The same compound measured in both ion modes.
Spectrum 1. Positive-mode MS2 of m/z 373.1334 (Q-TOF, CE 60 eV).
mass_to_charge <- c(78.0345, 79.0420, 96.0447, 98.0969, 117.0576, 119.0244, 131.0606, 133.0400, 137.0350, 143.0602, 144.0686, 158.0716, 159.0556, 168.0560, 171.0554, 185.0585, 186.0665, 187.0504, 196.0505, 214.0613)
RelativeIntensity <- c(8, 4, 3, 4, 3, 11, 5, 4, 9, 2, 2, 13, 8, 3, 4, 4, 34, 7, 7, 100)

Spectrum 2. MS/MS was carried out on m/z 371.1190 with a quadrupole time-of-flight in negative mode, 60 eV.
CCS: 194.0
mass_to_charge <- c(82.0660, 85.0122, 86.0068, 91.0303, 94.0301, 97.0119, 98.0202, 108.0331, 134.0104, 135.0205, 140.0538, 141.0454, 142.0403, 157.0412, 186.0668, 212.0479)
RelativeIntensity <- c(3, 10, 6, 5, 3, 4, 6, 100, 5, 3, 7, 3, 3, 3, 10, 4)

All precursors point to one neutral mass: 372.1261 from 373.1334 as [M+H]+, 372.1263 from 371.1190 as [M-H]-.
{"formula": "C18H20N4O3S", "fragments": "from the [M+H]+ precursor, 214.0613 C11H8N3O2+; 186.0665 C10H8N3O+; 158.0716 C9H8N3+; 137.0350 C6H5N2O2+; 119.0244 C6H3N2O+", "smiles": "O=C(Nc1ccc(Oc2cccnc2)nc1)N1CCC2CCC(C1)S2=O"}
